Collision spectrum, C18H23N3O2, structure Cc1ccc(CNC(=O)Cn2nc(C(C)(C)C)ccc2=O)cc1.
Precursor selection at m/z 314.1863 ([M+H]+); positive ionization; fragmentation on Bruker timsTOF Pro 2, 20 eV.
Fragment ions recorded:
105.070 (16) = C8H9+; 165.103 (31) = C9H13N2O+;
193.098 (100) = C10H13N2O2+
CCS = 182.9
